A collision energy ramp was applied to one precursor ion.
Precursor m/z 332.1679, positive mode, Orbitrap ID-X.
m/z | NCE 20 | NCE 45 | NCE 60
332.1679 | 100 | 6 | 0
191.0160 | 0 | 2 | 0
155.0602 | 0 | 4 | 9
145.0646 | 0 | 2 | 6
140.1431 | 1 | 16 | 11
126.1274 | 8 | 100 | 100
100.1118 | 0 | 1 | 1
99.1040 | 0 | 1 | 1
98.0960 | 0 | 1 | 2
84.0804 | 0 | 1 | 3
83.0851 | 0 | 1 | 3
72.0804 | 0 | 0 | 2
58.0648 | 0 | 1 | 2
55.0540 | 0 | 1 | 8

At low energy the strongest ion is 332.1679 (C19H26NO2S+), but at high energy 126.1274 (C8H16N+) outgrows it.
Question: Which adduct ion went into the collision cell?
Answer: [M+H]+
Question: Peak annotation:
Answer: 140.1431 C9H18N+; 126.1274 C8H16N+
Question: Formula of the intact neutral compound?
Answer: C19H25NO2S
Question: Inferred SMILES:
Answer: CC1CCCN(C(C)CS(=O)(=O)c2ccc3ccccc3c2)C1
